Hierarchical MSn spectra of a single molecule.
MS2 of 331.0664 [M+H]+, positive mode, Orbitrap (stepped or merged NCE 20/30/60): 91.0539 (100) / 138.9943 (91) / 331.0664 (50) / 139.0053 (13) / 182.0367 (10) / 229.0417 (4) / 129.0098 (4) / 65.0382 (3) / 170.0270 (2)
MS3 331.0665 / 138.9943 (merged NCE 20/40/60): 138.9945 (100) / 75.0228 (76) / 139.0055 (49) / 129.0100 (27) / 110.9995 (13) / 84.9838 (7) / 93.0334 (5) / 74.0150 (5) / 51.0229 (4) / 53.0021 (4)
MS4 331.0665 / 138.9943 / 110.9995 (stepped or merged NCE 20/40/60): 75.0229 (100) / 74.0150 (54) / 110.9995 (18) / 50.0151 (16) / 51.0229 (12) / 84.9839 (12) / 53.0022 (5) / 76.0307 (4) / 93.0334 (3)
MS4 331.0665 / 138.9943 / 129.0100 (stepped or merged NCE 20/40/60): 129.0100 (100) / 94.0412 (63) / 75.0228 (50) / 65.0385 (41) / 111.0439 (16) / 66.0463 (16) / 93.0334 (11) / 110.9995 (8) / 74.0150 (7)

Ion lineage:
C17H16ClN2OS+, minus C10H12N2S gives C7H4ClO+, minus CO gives C6H4Cl+
- Elemental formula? C17H15ClN2OS
- Enter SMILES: O=C(c1ccccc1Cl)N1CCN=C1SCc1ccccc1
